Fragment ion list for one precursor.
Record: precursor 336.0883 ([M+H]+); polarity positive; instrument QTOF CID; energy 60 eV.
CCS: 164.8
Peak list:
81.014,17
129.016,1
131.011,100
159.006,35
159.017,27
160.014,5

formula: C14H16F3NO3S
groups: amide, benzene ring, aryl fluoride
smiles: O=S(C)(=O)CC(C)N(C(=O)c1cc(F)c(F)c(F)c1)C1CC1
